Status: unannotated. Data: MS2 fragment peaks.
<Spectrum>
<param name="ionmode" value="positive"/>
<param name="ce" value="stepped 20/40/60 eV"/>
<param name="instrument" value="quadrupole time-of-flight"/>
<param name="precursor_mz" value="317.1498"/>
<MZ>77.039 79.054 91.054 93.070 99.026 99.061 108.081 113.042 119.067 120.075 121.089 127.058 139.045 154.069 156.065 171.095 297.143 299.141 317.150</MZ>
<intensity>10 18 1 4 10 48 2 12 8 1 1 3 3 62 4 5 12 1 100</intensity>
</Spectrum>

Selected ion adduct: [M+H]+. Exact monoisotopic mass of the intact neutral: 316.1421. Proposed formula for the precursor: C15H23F2N2OS+. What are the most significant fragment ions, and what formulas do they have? 154.069 C8H12NS+; 99.061 C6H8F+; 79.054 C6H7+. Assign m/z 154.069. C8H12NS+. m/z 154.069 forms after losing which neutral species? C7H11F2NO. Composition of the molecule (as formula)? C15H22F2N2OS. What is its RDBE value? 5. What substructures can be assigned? amide; thiazole. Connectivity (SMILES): CC(C)(C)c1csc(CNC(=O)C2CCC(F)(F)CC2)n1. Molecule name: N-[(4-tert-butyl-1,3-thiazol-2-yl)methyl]-4,4-difluorocyclohexane-1-carboxamide.
